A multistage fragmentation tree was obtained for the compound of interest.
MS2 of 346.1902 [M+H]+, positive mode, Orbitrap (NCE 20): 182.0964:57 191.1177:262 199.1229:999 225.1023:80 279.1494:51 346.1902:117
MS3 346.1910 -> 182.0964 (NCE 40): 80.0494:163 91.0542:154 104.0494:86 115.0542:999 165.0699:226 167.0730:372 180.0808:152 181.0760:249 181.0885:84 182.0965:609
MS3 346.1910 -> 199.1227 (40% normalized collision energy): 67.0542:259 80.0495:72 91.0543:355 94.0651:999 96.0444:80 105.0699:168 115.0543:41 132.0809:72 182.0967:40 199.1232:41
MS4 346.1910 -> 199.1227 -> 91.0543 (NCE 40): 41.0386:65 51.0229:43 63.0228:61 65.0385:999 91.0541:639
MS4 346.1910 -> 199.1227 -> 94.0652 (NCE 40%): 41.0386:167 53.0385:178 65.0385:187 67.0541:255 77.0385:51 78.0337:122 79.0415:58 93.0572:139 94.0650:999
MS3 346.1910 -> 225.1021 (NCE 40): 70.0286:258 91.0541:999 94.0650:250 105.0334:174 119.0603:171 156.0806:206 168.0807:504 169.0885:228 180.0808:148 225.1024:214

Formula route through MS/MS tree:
C22H24N3O+ -(C9H12N2O)-> C13H12N+
C22H24N3O+ -(C9H9NO)-> C13H15N2+ -(C6H8N2)-> C7H7+
C22H24N3O+ -(C9H9NO)-> C13H15N2+ -(C7H7N)-> C6H8N+
C22H24N3O+ -(C8H11N)-> C14H13N2O+
Question: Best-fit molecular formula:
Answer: C22H23N3O
Question: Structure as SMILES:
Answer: Cc1ccc(NC(=O)N2CCn3cccc3C2c2ccccc2)cc1C
